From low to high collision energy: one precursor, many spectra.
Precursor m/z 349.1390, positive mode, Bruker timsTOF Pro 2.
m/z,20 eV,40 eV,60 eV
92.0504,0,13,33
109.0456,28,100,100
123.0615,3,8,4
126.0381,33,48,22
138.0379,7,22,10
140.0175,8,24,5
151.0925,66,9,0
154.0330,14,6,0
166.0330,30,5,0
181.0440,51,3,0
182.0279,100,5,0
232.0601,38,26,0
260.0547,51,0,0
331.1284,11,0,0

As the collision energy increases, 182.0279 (C8H8NO2S+) gives way to 109.0456 (C7H6F+) as the dominant ion.
{"adduct": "[M+H]+", "formula": "C18H21FN2O2S", "smiles": "Cc1ccc(S(=O)CC(=O)NC(c2ccc(F)cc2)C(C)C)nc1"}
